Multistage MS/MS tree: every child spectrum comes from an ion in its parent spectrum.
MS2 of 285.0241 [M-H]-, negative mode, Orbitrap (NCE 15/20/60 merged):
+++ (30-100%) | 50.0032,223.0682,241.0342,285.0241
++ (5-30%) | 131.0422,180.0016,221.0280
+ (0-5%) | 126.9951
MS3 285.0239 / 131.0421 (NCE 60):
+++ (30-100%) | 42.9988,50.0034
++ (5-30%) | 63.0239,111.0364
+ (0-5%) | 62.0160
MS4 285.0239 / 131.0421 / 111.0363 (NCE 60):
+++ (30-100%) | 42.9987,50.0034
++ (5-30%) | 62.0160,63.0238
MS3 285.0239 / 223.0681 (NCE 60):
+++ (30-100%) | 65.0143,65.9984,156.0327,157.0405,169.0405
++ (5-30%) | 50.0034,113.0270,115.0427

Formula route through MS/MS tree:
C12H8ClF2N2O2-, minus C7H3ClO2 gives C5H5F2N2-, minus FH gives C5H4FN2-
Candidate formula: C12H9ClF2N2O2. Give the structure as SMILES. Cc1nn(-c2ccccc2Cl)c(C(F)F)c1C(=O)O.
